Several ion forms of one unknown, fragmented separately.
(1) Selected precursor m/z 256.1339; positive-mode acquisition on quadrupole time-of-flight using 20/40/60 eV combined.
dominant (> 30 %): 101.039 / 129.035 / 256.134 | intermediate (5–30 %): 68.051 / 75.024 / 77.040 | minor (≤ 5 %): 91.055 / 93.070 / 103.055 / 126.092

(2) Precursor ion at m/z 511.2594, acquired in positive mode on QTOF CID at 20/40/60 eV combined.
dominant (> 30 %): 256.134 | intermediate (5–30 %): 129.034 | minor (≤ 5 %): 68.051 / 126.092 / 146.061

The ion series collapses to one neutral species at 255.1266 from 256.1339 as [M+H]+, 255.1261 from 511.2594 as [2M+H]+.
FORMULA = C16H17NO2
FRAGMENTS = from the [M+H]+ precursor, 129.035 C9H5O+, 101.039 C8H5+, 77.040 C6H5+, 75.024 C6H3+, 68.051 C4H6N+
SMILES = C#Cc1ccc(C(=O)N2C3CCC2CC(O)C3)cc1
